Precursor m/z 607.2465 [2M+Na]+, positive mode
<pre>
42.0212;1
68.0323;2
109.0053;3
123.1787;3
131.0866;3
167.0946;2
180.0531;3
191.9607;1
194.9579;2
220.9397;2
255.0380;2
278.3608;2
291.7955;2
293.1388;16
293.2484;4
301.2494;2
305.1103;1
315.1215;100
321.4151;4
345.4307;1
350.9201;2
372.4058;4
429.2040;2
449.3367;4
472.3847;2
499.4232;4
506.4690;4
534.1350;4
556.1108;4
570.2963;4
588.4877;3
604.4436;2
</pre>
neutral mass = 292.1284
formula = C12H16N6O3
smiles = Cn1cc(OC2COCC2NC(=O)c2cnn(C)n2)cn1
instrument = Bruker timsTOF Pro 2
collision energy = 40 eV
ccs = 226.3
